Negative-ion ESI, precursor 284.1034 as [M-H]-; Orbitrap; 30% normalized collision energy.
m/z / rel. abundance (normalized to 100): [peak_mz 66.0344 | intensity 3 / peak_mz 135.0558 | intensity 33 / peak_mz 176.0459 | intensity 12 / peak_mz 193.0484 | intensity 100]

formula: C15H15N3O3
groups: amide, benzene ring, pyrimidine
smiles: c1(=O)[nH]c(C2CC2)ncc1C(=O)NOCc1ccccc1
name: N-(benzyloxy)-2-cyclopropyl-6-oxo-1,6-dihydropyrimidine-5-carboxamide
